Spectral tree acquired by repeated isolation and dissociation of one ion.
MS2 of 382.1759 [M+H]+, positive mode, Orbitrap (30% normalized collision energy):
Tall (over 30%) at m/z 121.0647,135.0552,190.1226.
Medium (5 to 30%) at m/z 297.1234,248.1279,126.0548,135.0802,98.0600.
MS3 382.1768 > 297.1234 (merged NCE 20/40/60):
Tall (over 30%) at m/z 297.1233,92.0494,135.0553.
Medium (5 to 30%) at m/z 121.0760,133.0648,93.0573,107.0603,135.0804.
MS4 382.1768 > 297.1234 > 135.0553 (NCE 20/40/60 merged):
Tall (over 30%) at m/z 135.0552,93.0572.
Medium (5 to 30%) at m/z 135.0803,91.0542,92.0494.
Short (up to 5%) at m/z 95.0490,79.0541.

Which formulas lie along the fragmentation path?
C21H24N3O4+ -(C4H7NO)-> C17H17N2O3+ -(C10H10O2)-> C7H7N2O+
Q: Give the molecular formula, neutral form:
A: C21H23N3O4
Q: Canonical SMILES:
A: COc1ccc(C2C(C(=O)NCc3ccncc3)OCC(=O)N2C2CC2)cc1
